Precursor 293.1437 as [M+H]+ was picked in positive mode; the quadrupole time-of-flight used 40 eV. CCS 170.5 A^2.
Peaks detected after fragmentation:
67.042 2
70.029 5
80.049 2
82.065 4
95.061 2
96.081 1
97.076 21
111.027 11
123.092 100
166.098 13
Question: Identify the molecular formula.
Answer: C14H20N4OS
Question: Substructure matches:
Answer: urea; thiophene; pyrazole
Question: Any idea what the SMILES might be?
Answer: Cc1ccsc1CNC(=O)NC(C)c1cn(C)nc1C
